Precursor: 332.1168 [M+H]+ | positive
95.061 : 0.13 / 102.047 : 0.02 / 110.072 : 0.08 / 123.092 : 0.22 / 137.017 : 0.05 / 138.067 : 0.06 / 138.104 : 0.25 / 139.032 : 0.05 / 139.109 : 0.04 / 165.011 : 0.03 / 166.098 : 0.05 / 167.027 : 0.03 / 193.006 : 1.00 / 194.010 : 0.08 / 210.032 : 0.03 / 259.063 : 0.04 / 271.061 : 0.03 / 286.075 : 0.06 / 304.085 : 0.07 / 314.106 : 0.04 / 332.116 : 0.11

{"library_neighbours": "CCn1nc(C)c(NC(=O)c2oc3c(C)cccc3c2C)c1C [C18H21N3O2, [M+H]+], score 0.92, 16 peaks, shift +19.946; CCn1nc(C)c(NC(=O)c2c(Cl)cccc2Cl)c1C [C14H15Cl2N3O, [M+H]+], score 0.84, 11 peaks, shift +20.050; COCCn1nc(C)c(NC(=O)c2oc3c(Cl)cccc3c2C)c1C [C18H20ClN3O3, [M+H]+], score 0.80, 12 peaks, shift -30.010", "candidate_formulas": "C17H18ClN3O2 (+2.3 ppm), C15H14FN5O3 (+4.4 ppm), C11H20ClF2N3O4 (-4.6 ppm), C9H19F2N5O4S (-9.2 ppm); 60 CHNOPSFCl formulas within 10 ppm", "formula": "C17H18ClN3O2", "fragments": "193.006 C10H6ClO2+; 138.104 C7H12N3+; 123.092 C7H11N2+", "smiles": "CCn1nc(C)c(NC(=O)c2oc3c(Cl)cccc3c2C)c1C", "name": "7-chloro-N-(1-ethyl-3,5-dimethyl-1H-pyrazol-4-yl)-3-methyl-1-benzofuran-2-carboxamide", "instrument": "Bruker timsTOF Pro 2", "collision_energy": "40 eV", "ccs": "185.5"}
